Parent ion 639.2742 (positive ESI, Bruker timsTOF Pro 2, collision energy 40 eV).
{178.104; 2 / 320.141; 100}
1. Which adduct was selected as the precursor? [2M+H]+
2. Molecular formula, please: C16H18FN3O3
3. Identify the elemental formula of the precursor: C32H37F2N6O6+
4. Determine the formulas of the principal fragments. 320.141 C16H19FN3O3+
